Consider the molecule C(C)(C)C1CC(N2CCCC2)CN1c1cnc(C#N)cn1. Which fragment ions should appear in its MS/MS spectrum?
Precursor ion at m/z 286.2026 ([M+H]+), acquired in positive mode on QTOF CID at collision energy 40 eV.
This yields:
84.0815 : 51;
96.0814 : 31;
97.0888 : 12;
120.0561 : 9;
145.0514 : 14;
147.0670 : 100;
159.0670 : 7;
216.1247 : 26
CCS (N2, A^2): 175.1
